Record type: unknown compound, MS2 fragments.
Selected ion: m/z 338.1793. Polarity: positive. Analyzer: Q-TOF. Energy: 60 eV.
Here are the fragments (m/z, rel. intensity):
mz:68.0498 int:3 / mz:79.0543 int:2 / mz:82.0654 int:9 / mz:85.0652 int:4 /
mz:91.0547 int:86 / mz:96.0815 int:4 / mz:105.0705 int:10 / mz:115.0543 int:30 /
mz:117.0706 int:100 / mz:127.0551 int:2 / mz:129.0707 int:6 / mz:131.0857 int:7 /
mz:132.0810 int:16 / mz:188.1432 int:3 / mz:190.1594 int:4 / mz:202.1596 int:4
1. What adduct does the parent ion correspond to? [M+H]+
2. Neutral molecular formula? C18H27NO3S
3. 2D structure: CCC1CN(S(=O)(=O)C2CCOCC2)CCC1c1ccccc1
